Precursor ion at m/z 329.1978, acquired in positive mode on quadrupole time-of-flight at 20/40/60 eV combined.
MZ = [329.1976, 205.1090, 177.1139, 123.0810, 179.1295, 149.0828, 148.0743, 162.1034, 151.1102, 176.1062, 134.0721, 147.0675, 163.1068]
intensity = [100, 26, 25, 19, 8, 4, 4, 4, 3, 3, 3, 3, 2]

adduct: [M+H]+
candidate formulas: C18H24N4O2 (+1.8 ppm), C12H26F2N4O4 (-5.1 ppm), C14H30ClFN2O3 (-7.2 ppm); 29 CHNOPSFCl formulas within 10 ppm
formula: C18H24N4O2
fragments: 205.1090 C10H13N4O+, 179.1295 C9H15N4+, 177.1139 C9H13N4+, 176.1062 C11H14NO+, 162.1034 C9H12N3+, 149.0828 C7H9N4+, 148.0743 C9H10NO+, 123.0810 C8H11O+
smiles: CCNc1cc2c(nn1)CCN(C(=O)C(C)c1cc(C)oc1C)C2
name: 2-(2,5-dimethylfuran-3-yl)-1-[3-(ethylamino)-5H,6H,7H,8H-pyrido[4,3-c]pyridazin-6-yl]propan-1-one
